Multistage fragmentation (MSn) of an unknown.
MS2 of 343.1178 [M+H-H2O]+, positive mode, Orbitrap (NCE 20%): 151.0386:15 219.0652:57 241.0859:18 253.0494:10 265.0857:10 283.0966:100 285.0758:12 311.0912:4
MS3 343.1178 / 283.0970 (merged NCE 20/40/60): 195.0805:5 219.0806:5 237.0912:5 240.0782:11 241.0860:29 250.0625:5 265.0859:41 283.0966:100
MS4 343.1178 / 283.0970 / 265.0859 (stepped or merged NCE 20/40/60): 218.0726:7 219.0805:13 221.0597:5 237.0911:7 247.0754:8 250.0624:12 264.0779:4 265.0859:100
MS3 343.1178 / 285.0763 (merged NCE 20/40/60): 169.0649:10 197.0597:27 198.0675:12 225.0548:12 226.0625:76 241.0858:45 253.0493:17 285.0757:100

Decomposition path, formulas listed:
C19H19O6+, minus C2H4O2 gives C17H15O4+, minus H2O gives C17H13O3+
C19H19O6+, minus C3H6O gives C16H13O5+
Q: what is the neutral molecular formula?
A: C19H20O7
Q: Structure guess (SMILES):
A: COC(=O)C1C(CC(C)=O)C=CC(O)C12Oc1cc(C)cc(O)c1C2=O
